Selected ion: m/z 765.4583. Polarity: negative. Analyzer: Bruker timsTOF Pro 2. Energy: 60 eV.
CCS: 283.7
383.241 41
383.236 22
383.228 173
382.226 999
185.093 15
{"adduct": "[2M-H]-", "neutral_mass": "383.2321", "formula": "C21H29N5O2"}
